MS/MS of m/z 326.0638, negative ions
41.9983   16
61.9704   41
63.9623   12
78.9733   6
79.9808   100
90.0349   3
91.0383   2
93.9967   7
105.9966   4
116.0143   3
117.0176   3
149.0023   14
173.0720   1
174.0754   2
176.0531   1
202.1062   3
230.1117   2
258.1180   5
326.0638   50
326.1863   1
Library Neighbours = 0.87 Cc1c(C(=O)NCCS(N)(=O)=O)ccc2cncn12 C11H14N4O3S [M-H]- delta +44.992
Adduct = [M-H]-
Candidate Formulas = C13H17N3O3S2 (-0.2 ppm), C21H13NOS (-2.2 ppm), C13H15ClFN5S (-3.0 ppm), C13H12ClF2N5O (+3.8 ppm); 36 CHNOPSFCl formulas within 5 ppm
Formula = C13H17N3O3S2
Fragments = 149.0023 C3H5N2O3S-; 79.9808 H2NO2S-; 63.9623 O2S-; 61.9704 NOS-; 41.9983 CNO-
Smiles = N(CCS(N)(=O)=O)C(=O)c1ccsc1-n1c(C)ccc1C
Instrument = Orbitrap ID-X, MSn scans merged into one pseudo-MS2
Collision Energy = merged NCE 20/30/40/60
